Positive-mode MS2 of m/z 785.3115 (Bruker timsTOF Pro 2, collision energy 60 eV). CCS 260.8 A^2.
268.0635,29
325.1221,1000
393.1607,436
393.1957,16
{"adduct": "[2M+H]+", "neutral_mass": "392.1518", "formula": "C18H24N4O4S"}
